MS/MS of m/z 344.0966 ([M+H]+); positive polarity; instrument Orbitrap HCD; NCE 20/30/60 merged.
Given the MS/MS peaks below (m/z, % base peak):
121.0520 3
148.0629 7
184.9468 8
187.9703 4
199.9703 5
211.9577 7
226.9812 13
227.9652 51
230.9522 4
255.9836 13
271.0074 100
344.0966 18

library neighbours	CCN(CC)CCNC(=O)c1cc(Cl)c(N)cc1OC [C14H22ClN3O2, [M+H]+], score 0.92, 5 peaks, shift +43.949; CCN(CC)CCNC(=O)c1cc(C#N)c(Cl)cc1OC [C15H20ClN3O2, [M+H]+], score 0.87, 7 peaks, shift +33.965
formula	C14H22BrN3O2
precursor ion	C14H23BrN3O2+
fragments	271.0074 C10H12BrN2O2+, 227.9652 C8H7BrNO2+, 226.9812 C8H8BrN2O+
class	Phenol ethers / Aminophenyl ethers
groups	amide; methoxy; tertiary amine; aniline nitrogen; benzene ring; aryl bromide
smiles	CCN(CC)CCNC(=O)c1cc(Br)c(N)cc1OC
name	bromopride
